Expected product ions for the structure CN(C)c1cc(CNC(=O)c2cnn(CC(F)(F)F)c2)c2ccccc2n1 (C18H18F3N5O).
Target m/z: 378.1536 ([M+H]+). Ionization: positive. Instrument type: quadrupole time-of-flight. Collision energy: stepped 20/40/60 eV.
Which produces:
115.055 4
129.066 3
130.066 5
142.066 5
143.072 3
144.081 4
156.080 7
157.084 6
169.076 3
170.084 8
173.108 8
177.027 25
185.107 16
186.110 11
200.119 8
201.126 15
378.154 100
Collision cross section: 191.0
